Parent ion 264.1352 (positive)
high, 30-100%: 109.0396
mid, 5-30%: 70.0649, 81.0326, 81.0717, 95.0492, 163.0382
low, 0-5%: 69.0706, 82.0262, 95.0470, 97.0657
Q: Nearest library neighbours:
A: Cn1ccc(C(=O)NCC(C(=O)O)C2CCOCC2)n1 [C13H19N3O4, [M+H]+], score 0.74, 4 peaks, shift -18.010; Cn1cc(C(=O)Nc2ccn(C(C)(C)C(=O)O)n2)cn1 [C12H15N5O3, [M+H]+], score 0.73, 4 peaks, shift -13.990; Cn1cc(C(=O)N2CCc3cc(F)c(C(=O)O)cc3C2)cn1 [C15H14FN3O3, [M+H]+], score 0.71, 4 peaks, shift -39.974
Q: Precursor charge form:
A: [M+H-H2O]+
Q: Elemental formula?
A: C13H19N3O4
Q: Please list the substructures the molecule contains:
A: carboxylic acid, amide, pyrazole
Q: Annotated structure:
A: Cn1cc(C(=O)NCC(C(=O)O)C2CCOCC2)cn1
Q: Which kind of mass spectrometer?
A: Bruker timsTOF Pro 2
Q: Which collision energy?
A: 40 eV
Q: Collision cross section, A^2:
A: 162.3
